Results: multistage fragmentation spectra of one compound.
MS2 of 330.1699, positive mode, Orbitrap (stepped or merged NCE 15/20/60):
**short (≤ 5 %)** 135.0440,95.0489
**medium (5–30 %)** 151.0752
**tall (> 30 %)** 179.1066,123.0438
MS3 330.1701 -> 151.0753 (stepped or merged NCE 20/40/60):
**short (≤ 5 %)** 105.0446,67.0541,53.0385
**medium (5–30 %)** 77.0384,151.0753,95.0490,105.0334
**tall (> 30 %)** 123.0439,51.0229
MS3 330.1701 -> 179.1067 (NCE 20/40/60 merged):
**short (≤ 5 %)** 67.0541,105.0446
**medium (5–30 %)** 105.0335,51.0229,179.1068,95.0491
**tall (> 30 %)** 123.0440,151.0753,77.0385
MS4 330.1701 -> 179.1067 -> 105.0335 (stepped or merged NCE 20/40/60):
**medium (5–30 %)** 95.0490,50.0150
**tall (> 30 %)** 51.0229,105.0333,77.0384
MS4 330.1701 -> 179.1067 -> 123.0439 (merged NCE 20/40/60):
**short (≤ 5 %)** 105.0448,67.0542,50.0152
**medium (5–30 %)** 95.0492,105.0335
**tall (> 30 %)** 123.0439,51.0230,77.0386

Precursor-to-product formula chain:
C19H24NO4+ -(C10H13NO2)-> C9H11O2+
C19H24NO4+ -(C8H9NO2)-> C11H15O2+ -(C4H10O)-> C7H5O+
C19H24NO4+ -(C8H9NO2)-> C11H15O2+ -(C4H8)-> C7H7O2+
{"adduct": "[M+H]+", "formula": "C19H23NO4", "smiles": "CCOc1ccc(CNCc2ccc3c(c2)OCO3)cc1OCC"}
